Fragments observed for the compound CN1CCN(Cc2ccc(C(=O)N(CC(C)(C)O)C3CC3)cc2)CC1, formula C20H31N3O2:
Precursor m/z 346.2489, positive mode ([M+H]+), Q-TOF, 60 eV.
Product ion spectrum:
91.055 100 C7H7+
115.055 41 C9H7+
117.070 41 C9H9+
128.062 40 C10H8+
129.070 45 C10H9+
144.081 27 C10H10N+
156.081 38 C11H10N+
157.088 27 C11H11N+
Ion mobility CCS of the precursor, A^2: 195.8
